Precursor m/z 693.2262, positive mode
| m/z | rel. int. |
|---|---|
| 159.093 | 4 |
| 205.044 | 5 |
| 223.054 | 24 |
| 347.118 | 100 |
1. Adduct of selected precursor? [2M+H]+
2. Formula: C16H18N4O3S
3. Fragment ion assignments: 205.044 C10H9N2OS+, 159.093 C10H11N2+
4. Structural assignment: Cc1ccccc1-n1ccnc1S(=O)(=O)Cc1noc(C(C)C)n1
5. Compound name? 3-({[1-(2-methylphenyl)-1H-imidazol-2-yl]sulfonyl}methyl)-5-(propan-2-yl)-1,2,4-oxadiazole
6. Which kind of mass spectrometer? Bruker timsTOF Pro 2
7. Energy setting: 40 eV
8. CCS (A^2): 245.3
